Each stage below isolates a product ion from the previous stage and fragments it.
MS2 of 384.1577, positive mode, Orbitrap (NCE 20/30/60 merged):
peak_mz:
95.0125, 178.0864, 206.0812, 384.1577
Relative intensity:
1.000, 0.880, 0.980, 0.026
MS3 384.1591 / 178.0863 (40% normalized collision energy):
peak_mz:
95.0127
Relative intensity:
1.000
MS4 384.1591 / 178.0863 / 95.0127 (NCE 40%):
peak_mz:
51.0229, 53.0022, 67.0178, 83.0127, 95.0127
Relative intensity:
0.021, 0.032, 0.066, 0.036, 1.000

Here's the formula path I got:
C17H26N3O5S+, minus C7H14N2O3S gives C10H12NO2+, minus C5H9N gives C5H3O2+
1. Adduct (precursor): [M+H]+
2. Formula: C17H25N3O5S
3. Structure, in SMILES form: O=C(NCCN1CCS(=O)(=O)CC1)C1CCCCN1C(=O)c1ccco1
